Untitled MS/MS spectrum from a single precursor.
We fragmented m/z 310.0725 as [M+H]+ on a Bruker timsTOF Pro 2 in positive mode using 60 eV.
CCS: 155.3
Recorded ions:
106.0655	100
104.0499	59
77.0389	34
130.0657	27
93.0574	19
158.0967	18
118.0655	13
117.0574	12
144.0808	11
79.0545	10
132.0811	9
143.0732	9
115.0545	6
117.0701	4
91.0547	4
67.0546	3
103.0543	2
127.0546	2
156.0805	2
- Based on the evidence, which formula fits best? C12H14F3NO3S
- Does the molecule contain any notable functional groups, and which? alcohol; aniline nitrogen; benzene ring; piperidine; trifluoromethyl
- Any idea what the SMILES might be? O=S(=O)(c1ccccc1N1CCC(O)CC1)C(F)(F)F
